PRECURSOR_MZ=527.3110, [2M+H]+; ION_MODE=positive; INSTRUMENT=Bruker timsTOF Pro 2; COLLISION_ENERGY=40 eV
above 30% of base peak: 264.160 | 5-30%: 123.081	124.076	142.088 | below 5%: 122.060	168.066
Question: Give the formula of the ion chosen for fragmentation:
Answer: C30H43N2O6+
Question: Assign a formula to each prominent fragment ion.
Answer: 264.160 C15H22NO3+; 142.088 C7H12NO2+; 124.076 C7H10NO+
Question: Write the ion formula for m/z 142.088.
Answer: C7H12NO2+
Question: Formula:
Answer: C15H21NO3
Question: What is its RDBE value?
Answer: 6
Question: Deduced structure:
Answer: O=C(O)C1CC2CCC1N2C(=O)CC1=CCCCC1
